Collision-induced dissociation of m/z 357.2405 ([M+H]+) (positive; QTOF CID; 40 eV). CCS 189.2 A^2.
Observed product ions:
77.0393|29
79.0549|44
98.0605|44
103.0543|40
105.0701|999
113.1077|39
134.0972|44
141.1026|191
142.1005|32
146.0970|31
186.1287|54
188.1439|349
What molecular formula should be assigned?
C19H28N6O
Assigned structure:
CC(C)c1nnnn1CC(=O)NC1CCN(CCc2ccccc2)CC1
What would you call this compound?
N-[1-(2-phenylethyl)piperidin-4-yl]-2-[5-(propan-2-yl)-1H-1,2,3,4-tetrazol-1-yl]acetamide
